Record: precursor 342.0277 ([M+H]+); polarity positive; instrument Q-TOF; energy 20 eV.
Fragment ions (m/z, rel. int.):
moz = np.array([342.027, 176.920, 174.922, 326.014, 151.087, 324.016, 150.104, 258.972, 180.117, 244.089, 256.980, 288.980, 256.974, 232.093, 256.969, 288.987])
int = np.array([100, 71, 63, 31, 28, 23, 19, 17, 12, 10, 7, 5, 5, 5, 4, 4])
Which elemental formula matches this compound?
C13H16BrN3OS
Which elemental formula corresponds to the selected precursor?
C13H17BrN3OS+
Can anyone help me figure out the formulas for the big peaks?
324.016 C13H15BrN3S+, 244.089 C13H14N3S+, 174.922 C5H4BrS+, 151.087 C8H11N2O+, 150.104 C8H12N3+
Parent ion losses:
H2O (water) to 324.016
Functional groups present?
secondary amine, thiophene, imidazole, aryl bromide
What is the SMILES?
Cn1ccnc1C1OCCC1NCc1sccc1Br
